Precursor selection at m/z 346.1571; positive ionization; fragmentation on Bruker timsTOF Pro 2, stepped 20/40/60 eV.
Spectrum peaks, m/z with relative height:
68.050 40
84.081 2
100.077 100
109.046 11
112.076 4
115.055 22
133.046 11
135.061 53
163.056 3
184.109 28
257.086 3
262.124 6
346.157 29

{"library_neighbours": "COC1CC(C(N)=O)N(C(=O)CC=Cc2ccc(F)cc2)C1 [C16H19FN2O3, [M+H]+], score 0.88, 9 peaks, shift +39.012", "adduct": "[M+H]+", "neutral_mass": "345.1489", "formula": "C18H20FN3O3", "precursor_ion": "C18H21FN3O3+", "smiles": "COC1CC(c2nc(C)no2)N(C(=O)CC=Cc2cccc(F)c2)C1"}
